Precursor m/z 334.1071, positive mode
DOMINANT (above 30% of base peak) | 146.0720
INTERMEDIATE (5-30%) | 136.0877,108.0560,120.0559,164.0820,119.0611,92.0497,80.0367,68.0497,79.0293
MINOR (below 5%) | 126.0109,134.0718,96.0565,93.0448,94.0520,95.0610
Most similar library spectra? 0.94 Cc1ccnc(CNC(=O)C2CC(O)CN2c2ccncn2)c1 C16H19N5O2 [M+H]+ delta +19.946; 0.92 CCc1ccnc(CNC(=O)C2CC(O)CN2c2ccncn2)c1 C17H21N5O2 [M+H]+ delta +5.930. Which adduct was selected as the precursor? [M+H]+. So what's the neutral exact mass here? 333.0993. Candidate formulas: C18H17F2NOS (-0.2 ppm), C8H15F4N7OS (+1.0 ppm), C15H16ClN5O2 (+1.7 ppm), C13H20NO7P (+6.3 ppm); 74 CHNOPSFCl formulas within 10 ppm. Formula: C15H16ClN5O2. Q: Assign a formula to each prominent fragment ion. 164.0820 C8H10N3O+; 146.0720 C8H8N3+; 136.0877 C7H10N3+; 120.0559 C6H6N3+; 108.0560 C5H6N3+. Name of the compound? N-[(5-chloropyridin-2-yl)methyl]-4-hydroxy-1-(pyrimidin-4-yl)pyrrolidine-2-carboxamide. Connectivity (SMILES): O=C(NCc1ccc(Cl)cn1)C1CC(O)CN1c1ccncn1. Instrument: Bruker timsTOF Pro 2. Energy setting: 60 eV. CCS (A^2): 181.1.
